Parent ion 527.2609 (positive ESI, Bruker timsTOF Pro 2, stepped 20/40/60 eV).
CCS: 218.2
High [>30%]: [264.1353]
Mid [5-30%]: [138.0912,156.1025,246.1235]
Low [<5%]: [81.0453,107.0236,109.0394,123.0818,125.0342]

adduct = [2M+H]+
formula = C13H17N3O3
fragments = 264.1353 C13H18N3O3+, 246.1235 C13H16N3O2+, 156.1025 C8H14NO2+, 138.0912 C8H12NO+, 109.0394 C5H5N2O+
smiles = O=C(O)CCC1CCCCN1C(=O)c1ccnnc1
